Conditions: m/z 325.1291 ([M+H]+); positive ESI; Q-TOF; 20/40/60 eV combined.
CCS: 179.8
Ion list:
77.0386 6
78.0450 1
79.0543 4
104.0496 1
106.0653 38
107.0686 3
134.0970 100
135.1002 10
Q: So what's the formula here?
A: C17H16N4O3
Q: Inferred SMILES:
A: CCN(Cc1nc(-c2cccc([N+](=O)[O-])c2)no1)c1ccccc1
